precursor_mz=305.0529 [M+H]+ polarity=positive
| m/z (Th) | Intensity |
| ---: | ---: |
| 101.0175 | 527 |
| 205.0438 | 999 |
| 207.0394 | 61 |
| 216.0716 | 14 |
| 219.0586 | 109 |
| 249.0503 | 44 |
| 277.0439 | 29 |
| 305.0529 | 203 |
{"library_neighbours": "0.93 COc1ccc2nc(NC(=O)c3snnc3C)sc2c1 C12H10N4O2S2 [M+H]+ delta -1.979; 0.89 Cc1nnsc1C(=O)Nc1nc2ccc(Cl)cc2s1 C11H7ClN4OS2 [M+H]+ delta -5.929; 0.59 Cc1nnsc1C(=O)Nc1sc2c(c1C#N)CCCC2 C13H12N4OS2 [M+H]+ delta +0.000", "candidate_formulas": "C13H12N4OS2 (+1.2 ppm), C17H11ClF2O (-3.4 ppm), C12H8F4N2O3 (-4.9 ppm); 74 CHNOPSFCl formulas within 10 ppm", "formula": "C13H12N4OS2", "precursor_ion": "C13H13N4OS2+", "groups": "amide, benzene ring, thiazole", "smiles": "Cc1cc(C)c2nc(NC(=O)c3snnc3C)sc2c1", "name": "N-(4,6-dimethyl-1,3-benzothiazol-2-yl)-4-methyl-1,2,3-thiadiazole-5-carboxamide", "instrument": "Bruker timsTOF Pro 2", "collision_energy": "20 eV", "ccs": "170.1"}
